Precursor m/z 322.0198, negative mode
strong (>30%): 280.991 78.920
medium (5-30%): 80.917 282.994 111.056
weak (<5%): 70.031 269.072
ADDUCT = [M-H]-
NEUTRAL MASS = 323.0269
FORMULA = C13H14BrN3O2
PRECURSOR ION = C13H13BrN3O2-
FRAGMENTS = 111.056 C5H7N2O-, 78.920 Br-
SMILES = Cc1noc(C)c1NC(=O)NCc1ccc(Br)cc1
INSTRUMENT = Bruker timsTOF Pro 2
COLLISION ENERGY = 20/40/60 eV combined
CCS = 180.6
